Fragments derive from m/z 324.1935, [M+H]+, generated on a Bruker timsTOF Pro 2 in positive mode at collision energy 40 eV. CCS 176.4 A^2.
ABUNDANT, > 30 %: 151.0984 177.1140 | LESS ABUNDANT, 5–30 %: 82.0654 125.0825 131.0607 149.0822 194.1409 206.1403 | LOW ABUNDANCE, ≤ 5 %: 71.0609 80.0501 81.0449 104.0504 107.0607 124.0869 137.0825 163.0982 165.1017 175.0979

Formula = C17H21N7
Fragments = 206.1403 C10H16N5+; 177.1140 C9H13N4+; 151.0984 C7H11N4+; 131.0607 C8H7N2+; 125.0825 C5H9N4+
Smiles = CNc1cc(N2CCN(Cc3nc4ccccc4[nH]3)CC2)ncn1
Name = 6-{4-[(1H-1,3-benzodiazol-2-yl)methyl]piperazin-1-yl}-N-methylpyrimidin-4-amine
